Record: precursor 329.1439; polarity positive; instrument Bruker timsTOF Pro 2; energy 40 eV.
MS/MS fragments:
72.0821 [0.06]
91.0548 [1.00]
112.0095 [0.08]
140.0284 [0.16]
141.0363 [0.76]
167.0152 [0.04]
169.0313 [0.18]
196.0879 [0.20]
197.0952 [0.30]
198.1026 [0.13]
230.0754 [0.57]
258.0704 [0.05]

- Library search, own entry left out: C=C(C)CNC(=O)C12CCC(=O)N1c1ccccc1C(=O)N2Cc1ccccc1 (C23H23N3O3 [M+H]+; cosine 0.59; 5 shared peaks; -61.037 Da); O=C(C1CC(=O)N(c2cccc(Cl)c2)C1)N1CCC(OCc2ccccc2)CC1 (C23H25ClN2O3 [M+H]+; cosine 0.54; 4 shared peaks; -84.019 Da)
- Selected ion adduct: [M+H]+
- What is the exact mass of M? 328.1358
- Empirical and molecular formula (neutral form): C17H20N4OS
- Major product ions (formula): 230.0754 C12H12N3S+; 169.0313 C6H7N3OS+; 91.0548 C7H7+
- Characteristic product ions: 91.0548 = benzyl/tropylium
- Structure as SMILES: O=C(CNc1cncc(SCc2ccccc2)n1)N1CCCC1
